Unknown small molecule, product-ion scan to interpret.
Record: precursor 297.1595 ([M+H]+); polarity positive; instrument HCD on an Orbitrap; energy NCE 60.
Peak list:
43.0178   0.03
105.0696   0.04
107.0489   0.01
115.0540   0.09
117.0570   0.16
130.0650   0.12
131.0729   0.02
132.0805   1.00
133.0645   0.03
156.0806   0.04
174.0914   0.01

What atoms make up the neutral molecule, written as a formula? C18H20N2O2. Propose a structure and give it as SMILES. CC(=O)N1CCC(NCc2cccc(O)c2)c2ccccc21.
